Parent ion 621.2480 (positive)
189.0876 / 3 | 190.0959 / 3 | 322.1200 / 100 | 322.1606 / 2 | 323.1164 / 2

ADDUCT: [2M+Na]+
NEUTRAL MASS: 299.1304
FORMULA: C13H21N3O3S
FRAGMENTS: 190.0959 C8H13N3NaO+
SMILES: CCCc1cc(NC(=O)CS(=O)(=O)C2CCCC2)n[nH]1
INSTRUMENT: Bruker timsTOF Pro 2
COLLISION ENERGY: stepped 20/40/60 eV
CCS: 240.6
